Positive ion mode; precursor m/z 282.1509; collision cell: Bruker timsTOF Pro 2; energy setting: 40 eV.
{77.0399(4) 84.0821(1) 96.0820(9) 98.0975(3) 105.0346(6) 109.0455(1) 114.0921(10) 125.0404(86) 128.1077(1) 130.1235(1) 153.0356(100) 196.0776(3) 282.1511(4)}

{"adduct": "[M+H]+", "neutral_mass": "281.1427", "formula": "C15H20FNO3", "precursor_ion": "C15H21FNO3+", "fragments": "153.0356 C8H6FO2+; 125.0404 C7H6FO+; 114.0921 C6H12NO+", "smiles": "COCC1CCCN(Cc2ccc(C(=O)O)c(F)c2)C1"}
